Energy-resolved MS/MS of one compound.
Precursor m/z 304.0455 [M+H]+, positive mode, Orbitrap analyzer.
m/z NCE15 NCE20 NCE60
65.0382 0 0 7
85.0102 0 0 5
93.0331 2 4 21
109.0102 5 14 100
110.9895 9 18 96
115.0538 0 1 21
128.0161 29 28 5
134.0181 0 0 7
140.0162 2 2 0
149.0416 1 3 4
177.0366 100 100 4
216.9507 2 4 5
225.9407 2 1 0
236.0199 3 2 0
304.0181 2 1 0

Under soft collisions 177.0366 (C10H9OS+) leads; under hard collisions 109.0102 (C6H5S+) leads.
Q: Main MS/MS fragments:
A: 177.0366 C10H9OS+, 128.0161 C5H6NOS+, 110.9895 C5H3OS+, 109.0102 C6H5S+, 93.0331 C6H5O+
Q: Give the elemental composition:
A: C15H13NO2S2
Q: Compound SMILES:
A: O=C(NCC(c1ccsc1)c1ccco1)c1cccs1
Q: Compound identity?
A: N-[2-(furan-2-yl)-2-(thiophen-3-yl)ethyl]thiophene-2-carboxamide
